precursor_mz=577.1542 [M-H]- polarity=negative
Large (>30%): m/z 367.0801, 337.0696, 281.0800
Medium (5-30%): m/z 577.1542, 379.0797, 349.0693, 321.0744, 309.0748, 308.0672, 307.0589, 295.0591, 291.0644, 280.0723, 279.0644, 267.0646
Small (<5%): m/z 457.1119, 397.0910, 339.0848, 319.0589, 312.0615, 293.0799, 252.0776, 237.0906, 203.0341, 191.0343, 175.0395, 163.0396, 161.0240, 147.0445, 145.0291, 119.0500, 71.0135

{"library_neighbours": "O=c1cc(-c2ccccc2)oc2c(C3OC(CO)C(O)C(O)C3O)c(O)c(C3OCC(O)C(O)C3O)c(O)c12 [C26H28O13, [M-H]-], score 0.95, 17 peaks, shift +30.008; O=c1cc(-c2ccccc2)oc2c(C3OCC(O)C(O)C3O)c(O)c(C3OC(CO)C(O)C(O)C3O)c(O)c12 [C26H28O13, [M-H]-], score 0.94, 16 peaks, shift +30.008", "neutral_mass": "578.1636", "formula": "C27H30O14", "np_class": "Shikimates and Phenylpropanoids > Flavonoids > Flavones", "smiles": "O=c1cc(-c2ccccc2)oc2c(C3OC(CO)C(O)C(O)C3O)c(O)c(C3OC(CO)C(O)C(O)C3O)c(O)c12", "name": "chrisin-6,8-C-glycoside", "reported_from": "Passiflora quadrangularis, Lychnophora ericoides", "instrument": "Orbitrap ID-X", "collision_energy": "stepped or merged NCE 20/45/60"}
